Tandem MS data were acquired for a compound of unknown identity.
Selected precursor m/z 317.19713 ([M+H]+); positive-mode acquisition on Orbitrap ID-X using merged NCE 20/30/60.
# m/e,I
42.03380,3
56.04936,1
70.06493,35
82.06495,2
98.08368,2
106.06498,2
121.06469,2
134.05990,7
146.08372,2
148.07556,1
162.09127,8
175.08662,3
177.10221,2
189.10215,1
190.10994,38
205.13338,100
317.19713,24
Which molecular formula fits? C17H24N4O2
Notes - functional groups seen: methoxy, tertiary amine, aniline nitrogen, benzene ring, piperazine
Predicted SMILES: COc1ccccc1N1CCN(Cc2nc(C(C)C)no2)CC1
